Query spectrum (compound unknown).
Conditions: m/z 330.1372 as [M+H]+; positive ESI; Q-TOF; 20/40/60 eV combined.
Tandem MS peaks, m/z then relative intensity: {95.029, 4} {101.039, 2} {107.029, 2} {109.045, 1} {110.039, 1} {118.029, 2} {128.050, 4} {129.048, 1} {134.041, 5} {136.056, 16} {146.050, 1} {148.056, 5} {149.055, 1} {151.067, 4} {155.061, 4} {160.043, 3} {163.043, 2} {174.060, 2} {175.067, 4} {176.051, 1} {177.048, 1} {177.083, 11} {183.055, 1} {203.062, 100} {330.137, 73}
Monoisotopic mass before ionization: 329.1288. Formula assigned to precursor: C16H17FN5O2+. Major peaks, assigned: 203.062 C11H8FN2O+; 177.083 C10H10FN2+; 175.067 C10H8FN2+; 155.061 C10H7N2+; 95.029 C6H4F+. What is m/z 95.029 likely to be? C6H4F+. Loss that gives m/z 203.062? C5H9N3O. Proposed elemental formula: C16H16FN5O2. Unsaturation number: 11. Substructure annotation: amide, alcohol, benzene ring, pyrazole, aryl fluoride. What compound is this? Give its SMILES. Cc1c(C(=O)Nc2cnn(CCO)c2)cnn1-c1ccccc1F.
